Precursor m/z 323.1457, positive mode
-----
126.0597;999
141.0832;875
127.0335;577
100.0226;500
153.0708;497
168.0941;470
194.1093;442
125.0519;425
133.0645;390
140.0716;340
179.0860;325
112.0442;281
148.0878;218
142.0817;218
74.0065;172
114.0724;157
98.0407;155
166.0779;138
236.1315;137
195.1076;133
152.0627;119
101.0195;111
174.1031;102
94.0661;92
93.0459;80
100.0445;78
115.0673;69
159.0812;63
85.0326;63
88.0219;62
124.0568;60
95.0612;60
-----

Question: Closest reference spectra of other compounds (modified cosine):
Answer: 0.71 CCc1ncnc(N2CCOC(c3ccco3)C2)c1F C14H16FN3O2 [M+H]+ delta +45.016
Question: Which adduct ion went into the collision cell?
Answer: [M+H]+
Question: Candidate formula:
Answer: C14H19FN6S
Question: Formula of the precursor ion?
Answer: C14H20FN6S+
Question: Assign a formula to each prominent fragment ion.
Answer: 194.1093 C10H13FN3+, 168.0941 C8H11FN3+, 127.0335 C5H7N2S+, 126.0597 C6H7FN2+, 125.0519 C6H6FN2+
Question: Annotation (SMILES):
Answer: CCc1nsc(N2CCN(c3ncnc(CC)c3F)CC2)n1
Question: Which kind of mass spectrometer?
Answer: Bruker timsTOF Pro 2
Question: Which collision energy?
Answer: 60 eV
Question: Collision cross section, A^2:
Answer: 177.1
